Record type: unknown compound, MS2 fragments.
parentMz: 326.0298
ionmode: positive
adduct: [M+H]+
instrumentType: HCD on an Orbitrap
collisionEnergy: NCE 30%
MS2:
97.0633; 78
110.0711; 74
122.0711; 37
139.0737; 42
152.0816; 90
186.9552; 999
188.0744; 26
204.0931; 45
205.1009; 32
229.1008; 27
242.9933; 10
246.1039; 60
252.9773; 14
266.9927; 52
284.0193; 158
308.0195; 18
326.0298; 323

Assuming [M+H]+, what neutral mass results? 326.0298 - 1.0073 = 325.0225 Da.
The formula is C13H13BrFN3O (-0.2 ppm, RDBE 8).
How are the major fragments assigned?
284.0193 C11H12BrFN3+, loss of ketene (C2H2O)
186.9552 C7H5BrF+, loss of C6H9N3O
152.0816 C7H10N3O+, loss of C6H4BrF
110.0711 C5H8N3+, loss of C8H6BrFO
97.0633 C4H7N3+, loss of C9H7BrFO
Verdict: CC(=O)N(Cc1cc(F)ccc1Br)c1cnn(C)c1 (formula C13H13BrFN3O).
